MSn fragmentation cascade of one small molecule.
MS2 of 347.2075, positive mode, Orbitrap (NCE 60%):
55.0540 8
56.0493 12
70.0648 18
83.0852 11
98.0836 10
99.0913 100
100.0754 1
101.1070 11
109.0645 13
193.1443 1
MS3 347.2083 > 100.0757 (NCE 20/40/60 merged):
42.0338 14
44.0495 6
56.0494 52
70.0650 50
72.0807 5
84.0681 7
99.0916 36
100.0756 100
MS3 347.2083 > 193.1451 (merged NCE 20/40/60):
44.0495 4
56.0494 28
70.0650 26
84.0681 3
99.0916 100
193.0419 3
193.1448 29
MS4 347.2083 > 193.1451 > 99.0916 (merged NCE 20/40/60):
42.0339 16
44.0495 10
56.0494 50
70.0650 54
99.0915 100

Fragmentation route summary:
C18H27N4O3+ -(C13H17N3O2)-> C5H10NO+
C18H27N4O3+ -(C8H10O3)-> C10H17N4+ -(C5H6N2)-> C5H11N2+
{"adduct": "[M+H]+", "formula": "C18H26N4O3", "smiles": "O=C(O)C(C(=O)N1CCN(CCc2cnccn2)CC1)C1CCCC1"}
